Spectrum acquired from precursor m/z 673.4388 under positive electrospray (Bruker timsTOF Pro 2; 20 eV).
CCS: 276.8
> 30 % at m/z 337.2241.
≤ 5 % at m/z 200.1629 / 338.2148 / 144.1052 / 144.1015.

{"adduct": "[2M+H]+", "neutral_mass": "336.2161", "formula": "C17H28N4O3", "fragments": "337.2241 C17H29N4O3+", "smiles": "Cc1cc(NC(=O)N2CC(C(=O)OC(C)(C)C)CCC2C)n(C)n1", "name": "tert-butyl 1-[(1,3-dimethyl-1H-pyrazol-5-yl)carbamoyl]-6-methylpiperidine-3-carboxylate"}
